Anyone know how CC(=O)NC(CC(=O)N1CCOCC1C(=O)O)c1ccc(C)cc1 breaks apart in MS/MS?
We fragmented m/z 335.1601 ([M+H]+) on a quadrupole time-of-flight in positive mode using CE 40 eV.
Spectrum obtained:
84.045 = 3 C4H6NO+
86.061 = 7 C4H8NO+
91.055 = 8 C7H7+
93.070 = 3 C7H9+
115.055 = 9 C9H7+
117.071 = 30 C9H9+
119.086 = 8 C9H11+
120.082 = 99 C8H10N+
130.050 = 16 C5H8NO3+
145.066 = 100 C10H9O+
162.092 = 16 C10H12NO+
234.111 = 4
CCS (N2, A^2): 181.3
